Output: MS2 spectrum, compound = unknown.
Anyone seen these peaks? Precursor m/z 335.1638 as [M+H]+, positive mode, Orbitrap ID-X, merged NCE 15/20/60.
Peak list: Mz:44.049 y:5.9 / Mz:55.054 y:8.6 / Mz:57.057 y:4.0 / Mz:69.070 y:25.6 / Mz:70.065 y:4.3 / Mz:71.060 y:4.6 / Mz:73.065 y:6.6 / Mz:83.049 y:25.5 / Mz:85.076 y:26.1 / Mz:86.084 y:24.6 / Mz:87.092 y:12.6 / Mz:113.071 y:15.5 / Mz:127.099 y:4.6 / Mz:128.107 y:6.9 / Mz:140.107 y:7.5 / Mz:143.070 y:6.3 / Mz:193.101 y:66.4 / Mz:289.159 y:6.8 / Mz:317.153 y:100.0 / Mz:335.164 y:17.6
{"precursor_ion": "C14H27N2O5S+", "neutral_losses": "H2O (water) to 317.153", "formula": "C14H26N2O5S", "smiles": "CCCS(=O)(=O)N1CCN(C(=O)CC(C)(C)CC(=O)O)CC1"}
